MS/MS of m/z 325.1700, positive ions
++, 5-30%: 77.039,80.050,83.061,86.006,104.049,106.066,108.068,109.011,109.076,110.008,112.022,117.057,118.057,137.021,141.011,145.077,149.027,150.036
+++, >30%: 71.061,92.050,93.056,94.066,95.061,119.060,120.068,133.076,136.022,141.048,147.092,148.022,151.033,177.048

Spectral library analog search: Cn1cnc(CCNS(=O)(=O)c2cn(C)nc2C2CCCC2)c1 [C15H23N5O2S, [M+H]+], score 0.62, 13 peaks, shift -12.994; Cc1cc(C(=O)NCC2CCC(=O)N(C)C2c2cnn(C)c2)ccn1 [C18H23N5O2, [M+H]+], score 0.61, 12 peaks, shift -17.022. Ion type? [M+H]+. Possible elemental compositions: C15H24N4O2S (+2.2 ppm), C20H21FN2O (-3.3 ppm), C13H26FN2O4P (+4.0 ppm), C19H26ClFO (-8.9 ppm), C12H20N8O3 (-9.6 ppm); 32 CHNOPSFCl formulas within 10 ppm. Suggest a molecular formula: C15H24N4O2S. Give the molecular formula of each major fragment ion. 151.033 C7H7N2S+, 141.048 C6H9N2S+, 133.076 C8H9N2+, 95.061 C5H7N2+, 92.050 C6H6N+. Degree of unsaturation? 6. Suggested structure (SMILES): Cn1cc(S(=O)(=O)N2CC3CCC3(N)C2)c(C2CCCC2)n1. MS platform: Bruker timsTOF Pro 2. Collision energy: 60 eV. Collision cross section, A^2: 181.8.
